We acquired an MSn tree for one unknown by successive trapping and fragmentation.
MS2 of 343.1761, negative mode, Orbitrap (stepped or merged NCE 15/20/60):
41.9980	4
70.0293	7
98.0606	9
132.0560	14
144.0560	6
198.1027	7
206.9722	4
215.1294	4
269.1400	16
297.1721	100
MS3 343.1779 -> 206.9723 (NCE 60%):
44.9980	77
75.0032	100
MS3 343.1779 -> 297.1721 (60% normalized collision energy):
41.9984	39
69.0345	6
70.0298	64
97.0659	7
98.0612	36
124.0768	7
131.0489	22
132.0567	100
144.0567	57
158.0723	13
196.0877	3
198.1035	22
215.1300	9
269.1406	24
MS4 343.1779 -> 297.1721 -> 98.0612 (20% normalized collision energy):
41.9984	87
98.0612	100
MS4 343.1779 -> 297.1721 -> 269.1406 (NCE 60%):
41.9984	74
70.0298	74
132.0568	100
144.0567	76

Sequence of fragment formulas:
C18H23N4O3- -(CH2O2)-> C17H21N4O- -(C12H13N3)-> C5H8NO-
C18H23N4O3- -(CH2O2)-> C17H21N4O- -(C2H4)-> C15H17N4O-
- Ionized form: [M+HCOO]-
- Empirical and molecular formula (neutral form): C17H22N4O
- Annotated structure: C1(C(=O)NC2CCN(c3nc4ccccc4[nH]3)CC2)CCC1
